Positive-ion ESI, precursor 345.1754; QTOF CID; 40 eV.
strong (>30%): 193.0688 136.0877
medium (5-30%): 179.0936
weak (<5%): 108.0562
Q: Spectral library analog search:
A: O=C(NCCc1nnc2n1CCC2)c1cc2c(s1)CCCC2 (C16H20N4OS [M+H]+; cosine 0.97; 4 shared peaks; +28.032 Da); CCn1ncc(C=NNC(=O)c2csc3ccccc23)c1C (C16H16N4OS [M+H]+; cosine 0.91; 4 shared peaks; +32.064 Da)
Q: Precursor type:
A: [M+H]+
Q: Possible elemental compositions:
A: C10H26ClFN8S (+2.2 ppm), C18H30ClO2P (+2.7 ppm), C18H24N4OS (+3.0 ppm); 49 CHNOPSFCl formulas within 10 ppm
Q: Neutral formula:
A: C18H24N4OS
Q: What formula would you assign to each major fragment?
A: 193.0688 C11H13OS+; 179.0936 C8H11N4O+; 136.0877 C7H10N3+
Q: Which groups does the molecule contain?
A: amide, thiophene
Q: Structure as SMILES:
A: O=C(NCCc1nnc2n1CCC2)c1cc2c(s1)CCCCCC2
